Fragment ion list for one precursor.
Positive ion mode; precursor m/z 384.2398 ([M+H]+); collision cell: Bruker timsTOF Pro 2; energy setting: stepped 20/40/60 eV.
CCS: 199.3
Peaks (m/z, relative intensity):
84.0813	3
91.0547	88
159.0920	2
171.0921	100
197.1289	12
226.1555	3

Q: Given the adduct [M+H]+, what is the neutral mass? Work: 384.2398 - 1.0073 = 383.2325 Da.
10 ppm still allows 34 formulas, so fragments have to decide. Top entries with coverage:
C21H29N5O2 +1.0 ppm, 100%
C19H28F3N5 +7.4 ppm, 93%
C16H27F2N9 -8.4 ppm, 93%
C26H29N3 -9.5 ppm, 93%
Under C21H29N5O2, m/z 197.1289 reads as C10H17N2O2+; under C26H29N3 it has no valid formula.
Highest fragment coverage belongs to C21H29N5O2, which deviates by +1.0 ppm and has RDBE 10.
Which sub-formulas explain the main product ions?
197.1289 C10H17N2O2+, loss of C11H13N3
171.0921 C11H11N2+, loss of C10H19N3O2
91.0547 C7H7+, loss of C14H23N5O2; benzyl/tropylium
84.0813 C5H10N+, loss of C16H20N4O2; tetrahydropyridinium (piperidine type)
Annotated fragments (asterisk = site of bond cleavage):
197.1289 *C(=O)N1CCCC(C(=O)NC(C)C)C1
171.0921 *Cc1cnn(Cc2ccccc2)c1
91.0547 *Cc1ccccc1
84.0813 *C1CCCN(*)C1
Verdict: CC(C)NC(=O)C1CCCN(C(=O)NCc2cnn(Cc3ccccc3)c2)C1 (formula C21H29N5O2).
